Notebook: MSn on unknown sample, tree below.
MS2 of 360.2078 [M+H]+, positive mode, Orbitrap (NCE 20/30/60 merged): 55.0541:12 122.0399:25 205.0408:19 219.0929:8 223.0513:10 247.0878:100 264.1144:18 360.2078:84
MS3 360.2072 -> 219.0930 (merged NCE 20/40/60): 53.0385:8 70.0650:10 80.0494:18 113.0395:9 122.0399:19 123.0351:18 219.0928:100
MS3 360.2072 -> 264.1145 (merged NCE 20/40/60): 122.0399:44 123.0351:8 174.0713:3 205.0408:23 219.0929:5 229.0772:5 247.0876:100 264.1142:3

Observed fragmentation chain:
C20H27FN3O2+ -(C8H15NO)-> C12H12FN2O+
C20H27FN3O2+ -(C7H12)-> C13H15FN3O2+
Question: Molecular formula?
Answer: C20H26FN3O2
Question: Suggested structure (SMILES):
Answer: CCCOc1cn(-c2ccc(F)cc2)nc1C(=O)NC1CCCCC1C
